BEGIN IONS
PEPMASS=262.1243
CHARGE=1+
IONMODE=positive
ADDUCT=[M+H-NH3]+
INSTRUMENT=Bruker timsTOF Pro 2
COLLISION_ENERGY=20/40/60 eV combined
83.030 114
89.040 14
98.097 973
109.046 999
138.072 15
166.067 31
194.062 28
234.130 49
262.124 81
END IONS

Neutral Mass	278.1431
Precursor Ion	C15H17FNO2+
Fragments	234.130 C14H17FNO+; 166.067 C9H9FNO+; 109.046 C7H6F+; 98.097 C6H12N+
Neutral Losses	CO (carbon monoxide) to 234.130
Diagnostic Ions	109.046 = fluorobenzyl
Formula	C15H19FN2O2
Rdbe	7
Groups	amide, benzene ring, aryl fluoride
Smiles	NC(=O)CN(C(=O)Cc1ccc(F)cc1)C1CCCC1
